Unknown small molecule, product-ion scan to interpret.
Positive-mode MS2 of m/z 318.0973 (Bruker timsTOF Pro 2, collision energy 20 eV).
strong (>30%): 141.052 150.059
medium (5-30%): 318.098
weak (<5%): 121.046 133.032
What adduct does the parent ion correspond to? [M+H]+. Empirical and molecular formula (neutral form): C14H17F2NO3S. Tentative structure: CC(C(=O)NC1CCS(=O)(=O)CC1)c1c(F)cccc1F.
